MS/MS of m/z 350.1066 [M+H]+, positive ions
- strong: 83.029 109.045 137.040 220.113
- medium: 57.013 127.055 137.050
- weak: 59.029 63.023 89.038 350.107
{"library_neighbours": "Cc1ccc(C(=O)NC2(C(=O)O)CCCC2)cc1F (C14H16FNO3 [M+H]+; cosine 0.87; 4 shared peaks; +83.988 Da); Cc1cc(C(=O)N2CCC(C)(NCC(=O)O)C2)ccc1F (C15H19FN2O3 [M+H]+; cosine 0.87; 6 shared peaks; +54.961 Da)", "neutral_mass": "349.0993", "candidate_formulas": "C17H17ClFN3O2 (0.0 ppm), C15H13F2N5O3 (+1.9 ppm), C13H19NO10 (-4.5 ppm), C15H22ClFNO3P (-4.8 ppm); 40 CHNOPSFCl formulas within 5 ppm", "formula": "C17H17ClFN3O2", "fragments": "220.113 C13H15FNO+, 137.040 C8H6FO+, 109.045 C7H6F+, 63.023 C5H3+", "groups": "amide, benzene ring, piperidine, pyrimidine, aryl fluoride, aryl chloride", "smiles": "Cc1ccc(C(=O)N2CCCC(Oc3ncc(Cl)cn3)C2)cc1F", "instrument": "Orbitrap ID-X, MSn scans merged into one pseudo-MS2", "collision_energy": "merged NCE 15/20/40/60"}
